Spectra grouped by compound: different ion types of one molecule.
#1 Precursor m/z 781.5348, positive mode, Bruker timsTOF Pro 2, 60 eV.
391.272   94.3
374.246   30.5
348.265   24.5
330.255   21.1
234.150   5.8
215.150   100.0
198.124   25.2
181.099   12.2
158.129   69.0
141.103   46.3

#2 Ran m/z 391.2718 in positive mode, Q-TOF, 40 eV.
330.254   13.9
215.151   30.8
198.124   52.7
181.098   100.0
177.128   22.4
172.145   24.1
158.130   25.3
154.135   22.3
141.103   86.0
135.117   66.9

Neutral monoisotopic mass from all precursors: 390.2638 from 781.5348 as [2M+H]+, 390.2645 from 391.2718 as [M+H]+.
1. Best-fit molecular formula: C21H34N4O3
2. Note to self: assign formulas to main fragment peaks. from the [2M+H]+ precursor, 391.272 C21H35N4O3+; 374.246 C21H32N3O3+; 215.150 C9H19N4O2+; 158.129 C7H16N3O+; 141.103 C7H13N2O+
3. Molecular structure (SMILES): NC(=O)N1CCCC(CNC(=O)CNC(=O)CC23CC4CC(CC(C4)C2)C3)C1
